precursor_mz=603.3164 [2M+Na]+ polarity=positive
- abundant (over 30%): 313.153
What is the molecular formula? C16H22N2O3
MS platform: Bruker timsTOF Pro 2
CE: stepped 20/40/60 eV
Collision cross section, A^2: 247.3
